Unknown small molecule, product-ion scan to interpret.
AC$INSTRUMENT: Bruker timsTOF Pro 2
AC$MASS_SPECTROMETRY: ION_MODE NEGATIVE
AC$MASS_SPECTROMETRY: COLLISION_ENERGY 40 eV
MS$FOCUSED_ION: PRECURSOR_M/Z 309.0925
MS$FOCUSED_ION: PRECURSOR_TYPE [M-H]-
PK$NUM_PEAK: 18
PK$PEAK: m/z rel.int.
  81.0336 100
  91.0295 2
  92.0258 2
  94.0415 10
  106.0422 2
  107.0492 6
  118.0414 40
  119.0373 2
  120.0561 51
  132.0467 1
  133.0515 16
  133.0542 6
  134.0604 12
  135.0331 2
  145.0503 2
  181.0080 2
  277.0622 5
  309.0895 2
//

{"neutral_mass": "310.0997", "precursor_ion": "C14H15ClFN4O-", "fragments": "133.0515 C6H5N4-; 120.0561 C6H6N3-; 118.0414 C6H4N3-; 94.0415 C4H4N3-; 81.0336 C5H5O-", "formula": "C14H16ClFN4O", "rdbe": "8", "groups": "methoxy, tertiary amine, benzene ring, pyrrolidine, aryl fluoride, aryl chloride", "smiles": "COC1CC(c2ncn[nH]2)N(Cc2ccc(F)c(Cl)c2)C1"}
